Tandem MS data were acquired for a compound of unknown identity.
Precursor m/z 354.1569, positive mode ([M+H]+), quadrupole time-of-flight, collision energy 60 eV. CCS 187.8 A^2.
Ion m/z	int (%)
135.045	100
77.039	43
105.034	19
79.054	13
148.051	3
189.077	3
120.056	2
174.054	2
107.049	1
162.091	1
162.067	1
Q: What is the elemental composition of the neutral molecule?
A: C18H19N5O3
Q: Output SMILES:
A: CN(Cc1ccc2c(c1)OCO2)C(=O)c1cn(C)nc1-c1cnn(C)c1
